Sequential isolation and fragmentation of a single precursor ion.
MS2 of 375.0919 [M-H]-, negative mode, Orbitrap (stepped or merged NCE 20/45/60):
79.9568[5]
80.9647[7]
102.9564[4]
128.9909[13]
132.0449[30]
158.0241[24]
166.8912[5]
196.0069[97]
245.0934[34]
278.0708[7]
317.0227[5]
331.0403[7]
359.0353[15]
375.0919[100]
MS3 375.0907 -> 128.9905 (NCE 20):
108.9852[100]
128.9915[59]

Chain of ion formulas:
C19H17ClFN2O3- -(C13H14N2O3)-> C6H3ClF-
1. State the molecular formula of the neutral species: C19H18ClFN2O3
2. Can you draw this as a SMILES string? O=C(Nc1ccc(CC(=O)N2CCOCC2)cc1)c1ccc(F)cc1Cl
